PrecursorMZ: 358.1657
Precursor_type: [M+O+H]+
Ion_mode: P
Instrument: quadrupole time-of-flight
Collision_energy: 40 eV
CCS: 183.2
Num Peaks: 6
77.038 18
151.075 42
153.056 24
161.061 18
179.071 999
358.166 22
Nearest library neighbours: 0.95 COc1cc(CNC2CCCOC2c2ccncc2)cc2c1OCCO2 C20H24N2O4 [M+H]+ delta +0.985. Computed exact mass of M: 341.1627. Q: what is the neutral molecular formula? C20H23NO4. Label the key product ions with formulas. 179.071 C10H11O3+; 151.075 C9H11O2+. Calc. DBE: 10. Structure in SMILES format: COc1cc(CN2CCc3ccccc3C2CO)cc2c1OCCO2.
